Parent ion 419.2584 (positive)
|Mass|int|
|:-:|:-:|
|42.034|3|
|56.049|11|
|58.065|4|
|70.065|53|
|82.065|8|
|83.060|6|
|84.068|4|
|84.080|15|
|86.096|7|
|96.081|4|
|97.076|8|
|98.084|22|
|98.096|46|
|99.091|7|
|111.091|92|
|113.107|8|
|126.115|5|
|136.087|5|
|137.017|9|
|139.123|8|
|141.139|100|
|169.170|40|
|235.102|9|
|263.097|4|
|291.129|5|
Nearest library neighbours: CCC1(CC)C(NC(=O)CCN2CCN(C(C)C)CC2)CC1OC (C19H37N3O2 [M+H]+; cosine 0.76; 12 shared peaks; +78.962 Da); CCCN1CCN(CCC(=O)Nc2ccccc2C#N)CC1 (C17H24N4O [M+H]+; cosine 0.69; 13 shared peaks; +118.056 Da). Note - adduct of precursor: [M+H]+. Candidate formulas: C21H34N6OS (-0.9 ppm), C26H36F2S (+1.3 ppm), C13H36ClFN10S (-1.5 ppm), C15H37Cl2FN8 (+2.1 ppm), C22H35N4O2P (+3.3 ppm); 34 CHNOPSFCl formulas within 5 ppm. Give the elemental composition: C21H34N6OS. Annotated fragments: 169.170 C10H21N2+; 141.139 C8H17N2+; 111.091 C6H11N2+; 98.096 C6H12N+; 98.084 C5H10N2+; 84.080 C5H10N+; 70.065 C4H8N+; 56.049 C3H6N+. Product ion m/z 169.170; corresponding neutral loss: C11H14N4OS. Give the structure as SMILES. CC(C)N1CCN(CCCN2CCN(Cc3nc(-c4cccs4)no3)CC2)CC1. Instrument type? Orbitrap ID-X. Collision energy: NCE 60.
